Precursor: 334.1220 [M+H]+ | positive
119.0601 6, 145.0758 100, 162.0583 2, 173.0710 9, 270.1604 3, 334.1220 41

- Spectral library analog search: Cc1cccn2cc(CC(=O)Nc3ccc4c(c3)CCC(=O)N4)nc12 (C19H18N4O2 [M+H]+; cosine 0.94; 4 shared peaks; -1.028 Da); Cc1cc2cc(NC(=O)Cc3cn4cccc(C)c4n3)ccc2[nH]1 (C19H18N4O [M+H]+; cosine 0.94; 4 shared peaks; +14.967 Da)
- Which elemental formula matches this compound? C16H19N3O3S
- In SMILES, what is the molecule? c1ccn2cc(CC(=O)N3CC4CS(=O)(=O)CC4C3)nc2c1C
- MS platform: Orbitrap ID-X
- Collision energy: merged NCE 20/45/60
